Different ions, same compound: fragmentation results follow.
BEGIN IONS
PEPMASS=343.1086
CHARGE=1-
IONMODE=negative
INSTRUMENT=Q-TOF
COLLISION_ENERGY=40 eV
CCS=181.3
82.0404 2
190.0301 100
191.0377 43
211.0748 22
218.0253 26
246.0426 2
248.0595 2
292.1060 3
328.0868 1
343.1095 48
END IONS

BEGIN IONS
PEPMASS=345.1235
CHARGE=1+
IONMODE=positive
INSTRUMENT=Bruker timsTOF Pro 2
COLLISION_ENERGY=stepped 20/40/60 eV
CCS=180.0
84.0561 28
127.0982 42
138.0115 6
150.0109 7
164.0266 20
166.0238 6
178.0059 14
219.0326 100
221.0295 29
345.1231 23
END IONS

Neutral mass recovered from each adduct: 344.1159 from 343.1086 as [M-H]-, 344.1162 from 345.1235 as [M+H]+.
formula	C16H17ClN6O
fragments	from the [M+H]+ precursor, 219.0326 C11H8ClN2O+, 127.0982 C5H11N4+, 84.0561 C3H6N3+
name	2-(3-chlorophenyl)-N,5-dimethyl-N-[(1-methyl-1H-1,2,4-triazol-5-yl)methyl]-1H-imidazole-4-carboxamide
smiles	C(c1ncnn1C)N(C)C(=O)c1nc(-c2cccc(Cl)c2)[nH]c1C
